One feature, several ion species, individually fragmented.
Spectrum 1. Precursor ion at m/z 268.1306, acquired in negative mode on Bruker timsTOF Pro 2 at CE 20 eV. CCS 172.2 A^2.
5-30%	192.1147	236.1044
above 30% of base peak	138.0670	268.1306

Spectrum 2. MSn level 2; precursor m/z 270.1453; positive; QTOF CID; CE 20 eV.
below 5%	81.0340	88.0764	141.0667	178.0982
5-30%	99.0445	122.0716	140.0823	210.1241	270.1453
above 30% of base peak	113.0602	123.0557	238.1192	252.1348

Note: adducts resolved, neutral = 269.1379 from 268.1306 as [M-H]-, 269.1380 from 270.1453 as [M+H]+.
Which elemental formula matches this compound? C12H19N3O4. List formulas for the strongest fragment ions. from the [M+H]+ precursor, 252.1348 C12H18N3O3+, 238.1192 C11H16N3O3+, 140.0823 C6H10N3O+, 123.0557 C6H7N2O+, 113.0602 C6H9O2+. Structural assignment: COCC(C)(CC(=O)O)NC(=O)c1cc(C)n(C)n1.
